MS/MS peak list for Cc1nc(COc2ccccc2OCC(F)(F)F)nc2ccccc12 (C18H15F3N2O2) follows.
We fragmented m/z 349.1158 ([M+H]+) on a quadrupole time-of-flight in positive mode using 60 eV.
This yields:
```text
158.084,1.000 [C10H10N2+]
157.076,0.107 [C10H9N2+]
143.061,0.600 [C9H7N2+]
118.065,0.236
117.058,0.502
116.050,0.474
91.055,0.140 [C7H7+]
89.039,0.143 [C7H5+]
```
CCS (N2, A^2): 171.2
